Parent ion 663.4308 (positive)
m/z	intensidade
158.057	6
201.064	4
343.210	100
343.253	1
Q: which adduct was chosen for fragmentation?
[2M+Na]+
Determine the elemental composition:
C17H28N4O2
Putative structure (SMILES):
Cc1cc(C)c(CNC(=O)N2CCN(C(C)(C)C)CC2)c(=O)[nH]1
Instrument:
Bruker timsTOF Pro 2
CE:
40 eV
Collision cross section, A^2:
268.2
